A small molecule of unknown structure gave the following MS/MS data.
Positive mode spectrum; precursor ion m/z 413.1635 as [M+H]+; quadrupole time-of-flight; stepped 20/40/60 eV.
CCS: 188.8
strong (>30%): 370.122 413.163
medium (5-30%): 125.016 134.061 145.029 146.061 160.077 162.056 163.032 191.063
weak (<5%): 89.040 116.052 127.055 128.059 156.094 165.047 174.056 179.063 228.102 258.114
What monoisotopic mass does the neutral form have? 412.1554
Which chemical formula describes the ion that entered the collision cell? C23H26ClN2O3+
Annotated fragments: 370.122 C21H21ClNO3+; 191.063 C12H12Cl+; 162.056 C9H8NO2+; 134.061 C8H8NO+; 125.016 C7H6Cl+
The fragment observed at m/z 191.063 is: C12H12Cl+
Seeing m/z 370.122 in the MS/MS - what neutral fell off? C2H5N
Any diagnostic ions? 125.016 = chlorobenzyl
Which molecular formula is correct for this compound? C23H25ClN2O3
Number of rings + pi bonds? 12
Groups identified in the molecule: amide; lactam; benzene ring; aryl chloride
Structure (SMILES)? CN1CC(C(=O)NCC2(c3ccc(Cl)cc3)CCOCC2)c2ccccc2C1=O
